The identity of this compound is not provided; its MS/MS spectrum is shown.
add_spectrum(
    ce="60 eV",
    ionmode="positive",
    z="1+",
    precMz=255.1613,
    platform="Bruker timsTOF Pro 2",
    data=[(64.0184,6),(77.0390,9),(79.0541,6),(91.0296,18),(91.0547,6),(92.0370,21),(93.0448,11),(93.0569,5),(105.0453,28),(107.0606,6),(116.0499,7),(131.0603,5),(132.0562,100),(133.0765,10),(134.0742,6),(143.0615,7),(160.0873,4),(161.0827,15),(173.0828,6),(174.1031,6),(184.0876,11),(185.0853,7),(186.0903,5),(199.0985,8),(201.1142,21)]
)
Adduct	[M+H]+
Neutral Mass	254.1531
Formula	C15H18N4
Groups	aniline nitrogen, pyrrolidine, pyrimidine
Smiles	[nH]1ccc2c(N3CC4CC=CCC4C3)nc(C)nc12
Name	2-{2-methyl-7H-pyrrolo[2,3-d]pyrimidin-4-yl}-2,3,3a,4,7,7a-hexahydro-1H-isoindole
